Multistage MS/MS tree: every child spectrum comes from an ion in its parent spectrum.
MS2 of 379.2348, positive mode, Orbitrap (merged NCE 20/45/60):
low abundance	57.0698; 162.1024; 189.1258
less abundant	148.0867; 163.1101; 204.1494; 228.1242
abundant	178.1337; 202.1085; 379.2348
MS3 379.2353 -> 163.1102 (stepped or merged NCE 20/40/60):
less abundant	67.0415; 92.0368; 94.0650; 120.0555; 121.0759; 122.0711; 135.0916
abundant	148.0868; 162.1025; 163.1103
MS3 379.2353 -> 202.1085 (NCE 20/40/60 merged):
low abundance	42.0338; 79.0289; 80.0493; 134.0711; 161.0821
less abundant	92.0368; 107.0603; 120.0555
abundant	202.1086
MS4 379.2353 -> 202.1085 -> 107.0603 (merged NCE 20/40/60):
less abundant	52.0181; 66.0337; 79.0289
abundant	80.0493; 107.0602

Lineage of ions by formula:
C20H27N8+ -(C11H14N5)-> C9H13N3+
C20H27N8+ -(C10H15N3)-> C10H12N5+
ADDUCT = [M+H]+
FORMULA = C20H26N8
SMILES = Cc1ccn(-c2ccc(N3CCN(c4ccc(C(C)(C)C)nn4)CC3)nn2)n1
